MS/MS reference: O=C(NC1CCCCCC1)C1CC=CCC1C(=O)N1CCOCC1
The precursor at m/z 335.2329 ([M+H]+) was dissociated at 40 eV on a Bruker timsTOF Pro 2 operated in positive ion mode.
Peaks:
152.071 100 C8H10NO2+
222.113 90 C12H16NO3+
114.055 74 C5H8NO2+
81.070 69 C6H9+
97.101 25 C7H13+
124.076 23 C7H10NO+
248.165 14 C15H22NO2+
194.118 13 C11H16NO2+
168.066 12 C8H10NO3+
79.054 9 C6H7+
70.029 9 C3H4NO+
107.050 5 C7H7O+
106.065 3 C7H8N+
96.044 2 C5H6NO+
88.076 2 C4H10NO+
134.060 2 C8H8NO+
